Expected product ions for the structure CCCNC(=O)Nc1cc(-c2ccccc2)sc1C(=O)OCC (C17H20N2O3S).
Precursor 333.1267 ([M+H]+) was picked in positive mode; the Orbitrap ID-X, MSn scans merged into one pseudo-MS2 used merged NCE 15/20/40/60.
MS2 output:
44.979:30 68.979:52 77.038:34[C6H5+] 95.049:63 103.054:188 130.065:717 147.026:193 174.037:32[C10H8NS+] 202.032:999[C11H8NOS+] 248.074:114[C13H14NO2S+]
